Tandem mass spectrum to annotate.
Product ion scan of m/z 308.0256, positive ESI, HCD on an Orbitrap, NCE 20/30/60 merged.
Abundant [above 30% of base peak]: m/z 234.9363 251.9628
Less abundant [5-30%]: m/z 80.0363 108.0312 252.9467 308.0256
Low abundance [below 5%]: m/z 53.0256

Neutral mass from [M+H]+: 308.0256 - 1.0073 = 307.0183 Da.
The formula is C9H14IN3O (+0.5 ppm, RDBE 4).
Can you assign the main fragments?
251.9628 C5H7IN3O+, loss of C4H8
234.9363 C5H4IN2O+, loss of C4H11N
108.0312 C5H4N2O+, loss of C4H11IN
80.0363 C4H4N2+, loss of C5H11INO
Putative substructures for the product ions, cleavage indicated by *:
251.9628 *NC(=O)c1nn(C)cc1I
234.9363 *C(=O)c1nn(C)cc1I
108.0312 *C(=O)c1nn(C)cc1*
80.0363 *c1cn(C)nc1*
All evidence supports C9H14IN3O with the connectivity C(C)(CC)NC(=O)c1nn(C)cc1I.
